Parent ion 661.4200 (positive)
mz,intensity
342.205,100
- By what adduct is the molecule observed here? [2M+Na]+
- Which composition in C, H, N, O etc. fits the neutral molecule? C19H29NO3
- Can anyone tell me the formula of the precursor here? C38H58N2NaO6+
- MS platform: Bruker timsTOF Pro 2
- Energy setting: 40 eV
- Collision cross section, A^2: 267.8
